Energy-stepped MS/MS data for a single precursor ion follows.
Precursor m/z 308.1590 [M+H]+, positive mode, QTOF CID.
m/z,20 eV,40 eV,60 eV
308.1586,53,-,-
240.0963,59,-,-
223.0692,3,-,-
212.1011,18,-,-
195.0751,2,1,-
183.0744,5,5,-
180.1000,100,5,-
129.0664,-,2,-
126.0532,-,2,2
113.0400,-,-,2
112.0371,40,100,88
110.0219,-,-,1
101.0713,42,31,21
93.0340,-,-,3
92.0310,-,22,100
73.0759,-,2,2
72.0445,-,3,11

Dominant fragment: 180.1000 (C8H13F3N+) at low energy, 92.0310 (C3H4F2N+) at high energy.
Composition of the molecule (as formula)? C13H20F3N3O2
What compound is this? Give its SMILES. O=C1CN(C(=O)CN(CC2CCC2)CC(F)(F)F)CCN1
Compound: 4-{2-[(cyclobutylmethyl)(2,2,2-trifluoroethyl)amino]acetyl}piperazin-2-one
